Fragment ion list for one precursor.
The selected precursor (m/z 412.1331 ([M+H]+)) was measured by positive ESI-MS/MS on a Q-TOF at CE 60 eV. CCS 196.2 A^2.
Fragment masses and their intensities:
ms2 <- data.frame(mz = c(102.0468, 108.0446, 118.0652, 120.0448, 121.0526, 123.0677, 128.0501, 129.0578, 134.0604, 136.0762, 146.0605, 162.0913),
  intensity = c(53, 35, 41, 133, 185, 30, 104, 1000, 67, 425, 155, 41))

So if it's [M+H]+, the molecule itself is 412.1331 - 1.0073 = 411.1258 Da.
Accurate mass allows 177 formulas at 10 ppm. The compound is C21H21N3O4S (+1.3 ppm, 13 rings plus double bonds).
Subformula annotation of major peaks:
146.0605 C9H8NO+, loss of C12H14N2O3S
136.0762 C8H10NO+, loss of C13H12N2O3S
134.0604 C8H8NO+, loss of C13H14N2O3S
129.0578 C9H7N+, loss of C12H15N2O4S
128.0501 C9H6N+, loss of C12H16N2O4S
121.0526 C7H7NO+, loss of C14H15N2O3S
120.0448 C7H6NO+, loss of C14H16N2O3S
Interpreted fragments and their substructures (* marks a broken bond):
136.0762 *CN(*)c1ccccc1OC
134.0604 *CN(*)c1ccccc1OC
129.0578 *c1cccc2cnccc12
128.0501 *c1cccc2cnccc12
Conclusion: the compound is COc1ccccc1N1CCC(N(C)S(=O)(=O)c2cccc3cnccc23)C1=O, formula C21H21N3O4S.
